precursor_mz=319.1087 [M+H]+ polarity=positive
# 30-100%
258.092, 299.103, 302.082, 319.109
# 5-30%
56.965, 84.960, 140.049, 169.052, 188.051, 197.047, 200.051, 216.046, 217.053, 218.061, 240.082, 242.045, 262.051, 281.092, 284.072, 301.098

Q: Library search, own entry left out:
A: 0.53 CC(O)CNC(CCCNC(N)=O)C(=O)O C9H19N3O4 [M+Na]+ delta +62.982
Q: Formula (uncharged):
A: C16H15FN2O4
Q: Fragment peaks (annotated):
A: 302.082 C16H13FNO4+, 299.103 C16H15N2O4+, 284.072 C16H11FNO3+, 281.092 C16H13N2O3+, 258.092 C15H13FNO2+, 217.053 C12H8FNO2+, 216.046 C12H7FNO2+, 188.051 C11H7FNO+
Q: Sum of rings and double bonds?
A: 10
Q: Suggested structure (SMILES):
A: c1(C(=O)O)cn2c3c(c(C4(N)CC4)c(F)cc3c1=O)OCC2C
Q: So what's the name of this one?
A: Pazufloxacin
Q: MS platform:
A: Orbitrap ID-X, MSn scans merged into one pseudo-MS2
Q: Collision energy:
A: stepped or merged NCE 20/30/40/45/60
